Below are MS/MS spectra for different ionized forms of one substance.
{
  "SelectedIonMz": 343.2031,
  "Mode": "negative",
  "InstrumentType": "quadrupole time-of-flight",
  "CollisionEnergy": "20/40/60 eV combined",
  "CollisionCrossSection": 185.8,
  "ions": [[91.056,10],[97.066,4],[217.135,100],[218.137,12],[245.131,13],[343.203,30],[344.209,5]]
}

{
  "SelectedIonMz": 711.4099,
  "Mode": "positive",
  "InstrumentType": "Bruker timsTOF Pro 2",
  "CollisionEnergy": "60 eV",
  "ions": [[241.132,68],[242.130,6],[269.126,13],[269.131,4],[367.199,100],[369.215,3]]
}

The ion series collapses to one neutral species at 344.2104 from 343.2031 as [M-H]-, 344.2103 from 711.4099 as [2M+Na]+.
Neutral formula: C20H28N2O3. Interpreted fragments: from the [M-H]- precursor, 245.131 C14H17N2O2-; 217.135 C13H17N2O-; 97.066 C6H9O-; 91.056 C7H7-. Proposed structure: Cc1ccccc1C(=O)NC1CCN(C(=O)C2(O)CCCCC2)CC1.
